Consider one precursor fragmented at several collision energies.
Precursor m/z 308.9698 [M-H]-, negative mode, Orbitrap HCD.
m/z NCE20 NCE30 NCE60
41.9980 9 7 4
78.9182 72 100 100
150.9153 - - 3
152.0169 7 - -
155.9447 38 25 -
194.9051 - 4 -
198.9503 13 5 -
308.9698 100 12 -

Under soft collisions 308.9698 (C12H10BrN2OS-) leads; under hard collisions 78.9182 (Br-) leads.
1. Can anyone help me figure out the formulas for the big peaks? 198.9503 C6H4BrN2O-, 155.9447 C5H3BrN-, 78.9182 Br-
2. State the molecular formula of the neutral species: C12H11BrN2OS
3. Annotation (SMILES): c1ncc(C(=O)NCCc2cccs2)cc1Br
4. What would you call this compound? 5-bromo-N-[2-(2-thienyl)ethyl]nicotinamide
